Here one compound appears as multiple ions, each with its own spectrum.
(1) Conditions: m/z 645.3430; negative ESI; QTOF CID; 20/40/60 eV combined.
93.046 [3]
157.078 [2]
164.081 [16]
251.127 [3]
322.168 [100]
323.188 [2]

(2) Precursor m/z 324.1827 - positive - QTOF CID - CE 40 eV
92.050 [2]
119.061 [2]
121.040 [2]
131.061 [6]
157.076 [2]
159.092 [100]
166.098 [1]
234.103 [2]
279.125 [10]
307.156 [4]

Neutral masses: 323.1751 from 645.3430 as [2M-H]-; 323.1754 from 324.1827 as [M+H]+.
Elemental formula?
C18H21N5O
Key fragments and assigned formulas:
from the [2M-H]- precursor, 322.168 C18H20N5O-; 164.081 C8H10N3O-
Common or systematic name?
6-{[3-(1H-1,3-benzodiazol-2-yl)propyl]amino}-N-ethylpyridine-3-carboxamide
Structure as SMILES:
CCNC(=O)c1ccc(NCCCc2nc3ccccc3[nH]2)nc1
